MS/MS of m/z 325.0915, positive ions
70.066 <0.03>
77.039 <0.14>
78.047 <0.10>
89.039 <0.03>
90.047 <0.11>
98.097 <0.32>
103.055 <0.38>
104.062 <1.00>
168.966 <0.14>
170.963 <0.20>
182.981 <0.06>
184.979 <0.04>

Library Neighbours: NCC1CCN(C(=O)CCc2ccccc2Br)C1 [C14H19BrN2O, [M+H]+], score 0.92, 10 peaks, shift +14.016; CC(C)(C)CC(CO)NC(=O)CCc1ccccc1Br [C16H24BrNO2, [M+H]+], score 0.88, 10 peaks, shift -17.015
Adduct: [M+H]+
Formula: C15H21BrN2O
Diagnostic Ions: 77.039 = phenyl
Smiles: CC1CC(N)CCN1C(=O)CCc1ccccc1Br
Instrument: Bruker timsTOF Pro 2
Collision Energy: 60 eV
Ccs: 163.0
